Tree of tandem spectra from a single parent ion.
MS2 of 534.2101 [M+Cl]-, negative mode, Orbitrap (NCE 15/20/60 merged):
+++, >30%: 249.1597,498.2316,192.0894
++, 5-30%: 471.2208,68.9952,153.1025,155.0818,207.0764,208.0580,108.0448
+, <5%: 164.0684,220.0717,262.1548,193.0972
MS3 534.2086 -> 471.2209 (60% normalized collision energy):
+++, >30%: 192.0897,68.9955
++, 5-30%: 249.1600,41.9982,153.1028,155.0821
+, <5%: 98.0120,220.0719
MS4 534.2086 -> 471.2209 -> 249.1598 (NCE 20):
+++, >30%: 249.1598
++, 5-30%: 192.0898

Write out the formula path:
C23H32ClF3N5O4- -(CH2ClN)-> C22H30F3N4O4- -(C8H9F3N2O2)-> C14H21N2O2-
{"formula": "C23H32F3N5O4", "smiles": "CC(C)(C)C(NC(=O)C(F)(F)F)C(=O)N1CC2C(C1C(=O)NC(C#N)CC1CCNC1=O)C2(C)C", "name": "Nirmatrelvir"}
